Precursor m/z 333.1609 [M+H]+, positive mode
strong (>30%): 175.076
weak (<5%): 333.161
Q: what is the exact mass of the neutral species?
332.1525
Formula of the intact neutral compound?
C21H20N2O2
Canonical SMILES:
CC1(C)COc2c(C(=O)NC3(c4cccc(C#N)c4)CC3)cccc21
Instrument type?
Bruker timsTOF Pro 2
Collision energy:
20 eV
CCS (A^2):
188.0
